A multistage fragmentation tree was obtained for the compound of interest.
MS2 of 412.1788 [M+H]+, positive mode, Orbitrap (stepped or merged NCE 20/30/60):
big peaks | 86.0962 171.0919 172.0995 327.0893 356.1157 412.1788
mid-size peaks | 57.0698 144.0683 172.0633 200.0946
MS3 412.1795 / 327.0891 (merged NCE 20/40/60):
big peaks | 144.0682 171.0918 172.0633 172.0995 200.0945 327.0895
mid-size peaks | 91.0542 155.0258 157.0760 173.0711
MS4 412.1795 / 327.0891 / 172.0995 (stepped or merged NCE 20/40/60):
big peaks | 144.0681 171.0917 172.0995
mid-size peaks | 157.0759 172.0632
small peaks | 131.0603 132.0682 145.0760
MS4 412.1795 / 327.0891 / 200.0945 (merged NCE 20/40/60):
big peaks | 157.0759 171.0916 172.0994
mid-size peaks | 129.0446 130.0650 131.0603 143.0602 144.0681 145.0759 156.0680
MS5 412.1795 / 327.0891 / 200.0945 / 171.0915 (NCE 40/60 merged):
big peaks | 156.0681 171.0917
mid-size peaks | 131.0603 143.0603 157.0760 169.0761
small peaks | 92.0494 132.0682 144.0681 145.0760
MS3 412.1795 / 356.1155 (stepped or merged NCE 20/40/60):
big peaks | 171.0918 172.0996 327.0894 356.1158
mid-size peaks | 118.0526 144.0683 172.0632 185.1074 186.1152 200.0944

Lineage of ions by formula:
C23H27ClN3O2+, minus C5H11N gives C18H16ClN2O2+, minus C7H4ClO2 gives C11H12N2+
C23H27ClN3O2+, minus C5H11N gives C18H16ClN2O2+, minus C6H4ClO gives C12H12N2O+, minus CHO gives C11H11N2+
C23H27ClN3O2+, minus C4H8 gives C19H19ClN3O2+
- Formula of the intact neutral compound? C23H26ClN3O2
- SMILES: CC(C)(C)N1CC(c2nc3ccccc3n2CCOc2ccccc2Cl)CC1=O
